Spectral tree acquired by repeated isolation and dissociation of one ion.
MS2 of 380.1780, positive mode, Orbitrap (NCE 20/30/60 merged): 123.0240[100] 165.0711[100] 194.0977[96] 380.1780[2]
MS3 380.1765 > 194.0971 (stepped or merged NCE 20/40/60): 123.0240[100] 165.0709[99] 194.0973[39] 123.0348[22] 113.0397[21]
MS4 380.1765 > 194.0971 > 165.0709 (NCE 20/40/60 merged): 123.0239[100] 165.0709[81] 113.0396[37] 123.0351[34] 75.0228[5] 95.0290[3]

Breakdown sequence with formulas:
C22H23FN3O2+ -(C11H10N2O)-> C11H13FNO+ -(CH3N)-> C10H10FO+
{"adduct": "[M+H]+", "formula": "C22H22FN3O2", "smiles": "O=C(CCCN1CC=C(n2c(=O)[nH]c3ccccc32)CC1)c1ccc(F)cc1", "name": "droperidol"}
